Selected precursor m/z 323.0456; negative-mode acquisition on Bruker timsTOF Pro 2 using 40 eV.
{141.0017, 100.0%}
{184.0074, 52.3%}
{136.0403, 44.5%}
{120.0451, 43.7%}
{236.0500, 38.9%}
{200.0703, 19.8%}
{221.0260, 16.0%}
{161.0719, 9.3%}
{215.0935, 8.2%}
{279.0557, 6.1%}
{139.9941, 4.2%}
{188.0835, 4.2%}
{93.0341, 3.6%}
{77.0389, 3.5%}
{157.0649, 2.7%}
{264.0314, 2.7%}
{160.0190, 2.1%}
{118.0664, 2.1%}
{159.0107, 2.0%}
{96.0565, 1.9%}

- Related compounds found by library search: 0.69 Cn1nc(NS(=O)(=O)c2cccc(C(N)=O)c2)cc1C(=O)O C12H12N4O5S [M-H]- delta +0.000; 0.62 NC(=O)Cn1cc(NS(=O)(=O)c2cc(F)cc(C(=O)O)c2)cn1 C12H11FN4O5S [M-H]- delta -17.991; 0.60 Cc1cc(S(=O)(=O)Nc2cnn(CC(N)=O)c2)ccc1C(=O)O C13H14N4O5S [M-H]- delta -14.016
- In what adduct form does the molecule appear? [M-H]-
- What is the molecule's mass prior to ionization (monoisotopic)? 324.0528
- Formula: C12H12N4O5S
- Major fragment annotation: 279.0557 C11H11N4O3S-, 236.0500 C10H10N3O2S-, 184.0074 C7H6NO3S-, 141.0017 C6H5O2S-, 120.0451 C7H6NO-
- Which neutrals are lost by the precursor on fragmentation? CO2 (carbon dioxide) to 279.0557
- Can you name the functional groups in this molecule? carboxylic acid; amide; sulfonamide; benzene ring; pyrazole
- Which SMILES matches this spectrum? Cn1ncc(NS(=O)(=O)c2ccc(C(N)=O)cc2)c1C(=O)O
